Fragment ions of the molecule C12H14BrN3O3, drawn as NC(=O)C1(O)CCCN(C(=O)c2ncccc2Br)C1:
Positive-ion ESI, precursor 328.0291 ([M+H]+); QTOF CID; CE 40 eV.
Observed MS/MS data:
155.945|100%
183.940|56%
283.008|9%
173.956|5%
110.060|4%
212.966|3%
99.068|2%
201.951|2%
84.081|2%
CCS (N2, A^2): 158.8
